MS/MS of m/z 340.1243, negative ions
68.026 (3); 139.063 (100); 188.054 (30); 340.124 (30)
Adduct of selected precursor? [M-H]-
Provide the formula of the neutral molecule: C17H19N5OS
Which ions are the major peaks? 188.054 C11H10NS-; 139.063 C5H7N4O-
Annotation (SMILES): Cc1sc(CCNC(=O)C(C)n2cncn2)nc1-c1ccccc1
Which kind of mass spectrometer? Bruker timsTOF Pro 2
Collision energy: 20 eV
CCS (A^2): 188.1
